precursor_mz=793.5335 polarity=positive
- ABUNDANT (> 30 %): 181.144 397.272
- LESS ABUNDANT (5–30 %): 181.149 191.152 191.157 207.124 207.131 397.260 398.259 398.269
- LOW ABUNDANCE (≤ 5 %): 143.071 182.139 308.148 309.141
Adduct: [2M+H]+
Formula: C22H32N6O
Name: 1-(1-benzylpiperidin-4-yl)-3-(2-{5H,6H,7H,8H,9H-[1,2,4]triazolo[4,3-a]azepin-3-yl}ethyl)urea
Smiles: O=C(NCCc1nnc2n1CCCCC2)NC1CCN(Cc2ccccc2)CC1
Instrument: Bruker timsTOF Pro 2
Collision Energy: 40 eV
